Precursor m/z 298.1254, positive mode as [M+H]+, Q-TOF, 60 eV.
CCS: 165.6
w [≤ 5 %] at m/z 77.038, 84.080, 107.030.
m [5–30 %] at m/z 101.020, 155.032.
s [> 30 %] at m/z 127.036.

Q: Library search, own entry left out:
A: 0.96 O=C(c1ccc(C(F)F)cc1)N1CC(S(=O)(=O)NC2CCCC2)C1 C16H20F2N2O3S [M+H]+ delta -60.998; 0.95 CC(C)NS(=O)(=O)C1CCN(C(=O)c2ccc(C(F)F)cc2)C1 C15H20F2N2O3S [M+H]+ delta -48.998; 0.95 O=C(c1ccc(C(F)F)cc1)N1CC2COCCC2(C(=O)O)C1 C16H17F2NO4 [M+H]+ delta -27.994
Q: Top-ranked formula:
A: C15H17F2NO3
Q: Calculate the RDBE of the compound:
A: 7
Q: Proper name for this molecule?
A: 2-{1-[4-(difluoromethyl)benzoyl]piperidin-2-yl}acetic acid
Q: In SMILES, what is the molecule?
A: O=C(O)CC1CCCCN1C(=O)c1ccc(C(F)F)cc1
